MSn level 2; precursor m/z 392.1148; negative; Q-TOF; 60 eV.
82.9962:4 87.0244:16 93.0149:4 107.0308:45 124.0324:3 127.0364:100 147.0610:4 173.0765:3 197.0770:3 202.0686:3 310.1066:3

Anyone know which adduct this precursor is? [M-H]-
Q: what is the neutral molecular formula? C20H21F2NO3S
Assigned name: 3-({3-[(2,4-difluorophenyl)methyl]-3-hydroxy-8-azabicyclo[3.2.1]octan-8-yl}methyl)thiophene-2-carboxylic acid
Compound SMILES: s1ccc(CN2C3CCC2CC(O)(Cc2ccc(F)cc2F)C3)c1C(=O)O
